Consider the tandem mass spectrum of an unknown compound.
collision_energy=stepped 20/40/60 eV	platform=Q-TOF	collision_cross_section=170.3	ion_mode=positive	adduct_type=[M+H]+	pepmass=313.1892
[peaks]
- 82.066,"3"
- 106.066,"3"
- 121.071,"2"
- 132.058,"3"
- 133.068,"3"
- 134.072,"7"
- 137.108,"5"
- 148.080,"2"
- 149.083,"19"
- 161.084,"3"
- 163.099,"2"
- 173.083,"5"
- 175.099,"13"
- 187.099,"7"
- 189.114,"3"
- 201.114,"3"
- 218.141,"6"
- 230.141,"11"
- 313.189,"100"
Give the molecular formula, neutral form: C15H20N8. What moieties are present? tertiary amine, pyrrolidine, imidazole. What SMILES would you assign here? Cc1cn2nc(NC3CCN(Cc4cnnn4C)C3)ccc2n1.
